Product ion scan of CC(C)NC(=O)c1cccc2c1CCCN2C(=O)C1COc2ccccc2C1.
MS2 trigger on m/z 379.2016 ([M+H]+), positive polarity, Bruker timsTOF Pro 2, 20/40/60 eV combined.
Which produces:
105.070[0.31] = C8H9+
106.066[0.29] = C7H8N+
133.065[0.30] = C9H9O+
134.097[0.44] = C9H12N+
160.076[0.15] = C10H10NO+
186.092[0.10] = C12H12NO+
219.150[0.72] = C13H19N2O+
379.202[1.00] = C23H27N2O3+
CCS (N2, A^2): 197.5
